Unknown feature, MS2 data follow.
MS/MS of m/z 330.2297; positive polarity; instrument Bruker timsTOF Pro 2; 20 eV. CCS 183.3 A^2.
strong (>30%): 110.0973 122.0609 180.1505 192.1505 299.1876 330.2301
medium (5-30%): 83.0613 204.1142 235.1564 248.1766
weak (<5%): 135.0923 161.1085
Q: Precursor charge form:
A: [M+H]+
Q: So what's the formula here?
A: C18H27N5O
Q: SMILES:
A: Cc1ccc(C(=O)NCC2CCCN(C)C2c2cncn2C)n1C
